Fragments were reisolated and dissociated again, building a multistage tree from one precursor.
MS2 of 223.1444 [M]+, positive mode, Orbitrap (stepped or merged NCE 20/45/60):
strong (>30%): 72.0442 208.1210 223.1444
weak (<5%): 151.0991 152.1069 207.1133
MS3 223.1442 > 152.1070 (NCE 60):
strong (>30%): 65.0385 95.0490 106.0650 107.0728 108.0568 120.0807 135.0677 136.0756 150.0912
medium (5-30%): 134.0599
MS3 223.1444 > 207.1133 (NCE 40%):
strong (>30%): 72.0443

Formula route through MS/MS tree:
C12H19N2O2+ -(C3H5NO)-> C9H14NO+
C12H19N2O2+ -(CH4)-> C11H15N2O2+
{"formula": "C12H19N2O2+", "smiles": "CN(C)C(=O)Oc1cccc([N+](C)(C)C)c1", "name": "Neostigmine"}
